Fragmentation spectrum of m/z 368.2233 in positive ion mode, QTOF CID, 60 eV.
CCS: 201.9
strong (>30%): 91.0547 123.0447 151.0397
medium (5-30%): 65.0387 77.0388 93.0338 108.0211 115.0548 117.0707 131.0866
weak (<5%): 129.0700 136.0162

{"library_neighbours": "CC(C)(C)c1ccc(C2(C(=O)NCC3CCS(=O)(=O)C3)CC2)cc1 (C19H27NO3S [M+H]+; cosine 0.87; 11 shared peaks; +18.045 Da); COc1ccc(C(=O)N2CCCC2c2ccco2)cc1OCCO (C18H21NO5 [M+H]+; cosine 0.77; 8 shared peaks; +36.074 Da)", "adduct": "[M+H]+", "neutral_mass": "367.2147", "formula": "C23H29NO3", "fragments": "151.0397 C8H7O3+, 123.0447 C7H7O2+, 117.0707 C9H9+, 91.0547 C7H7+, 77.0388 C6H5+", "name": "4-benzyl-1-[3-methoxy-4-(propan-2-yloxy)benzoyl]piperidine", "smiles": "c1(CC2CCN(C(=O)c3ccc(OC(C)C)c(OC)c3)CC2)ccccc1"}
